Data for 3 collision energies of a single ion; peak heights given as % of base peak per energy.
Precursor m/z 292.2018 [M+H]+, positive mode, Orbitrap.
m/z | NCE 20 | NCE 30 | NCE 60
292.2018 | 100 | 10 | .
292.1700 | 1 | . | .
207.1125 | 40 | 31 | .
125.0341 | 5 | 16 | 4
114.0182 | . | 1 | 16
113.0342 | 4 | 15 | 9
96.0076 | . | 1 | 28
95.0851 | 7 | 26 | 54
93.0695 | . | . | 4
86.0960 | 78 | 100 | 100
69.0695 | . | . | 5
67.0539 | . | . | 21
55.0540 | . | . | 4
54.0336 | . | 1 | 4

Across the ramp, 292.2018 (C16H26N3O2+) is the base peak at the low end and 86.0960 (C5H12N+) at the high end.
FRAGMENTS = 207.1125 C11H15N2O2+; 125.0341 C5H5N2O2+; 113.0342 C4H5N2O2+; 96.0076 C4H2NO2+; 95.0851 C7H11+; 86.0960 C5H12N+; 67.0539 C5H7+
FORMULA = C16H25N3O2
SMILES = O=C(NCC1(N2CCCCC2)CCCCC1)c1ccon1
